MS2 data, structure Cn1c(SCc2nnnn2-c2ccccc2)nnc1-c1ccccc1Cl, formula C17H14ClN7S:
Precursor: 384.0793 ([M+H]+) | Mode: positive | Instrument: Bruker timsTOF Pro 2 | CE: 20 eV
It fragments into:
strong (>30%): 131.0608
medium (5-30%): 226.0206 238.0204 165.0220 384.0796
weak (<5%): 194.0479
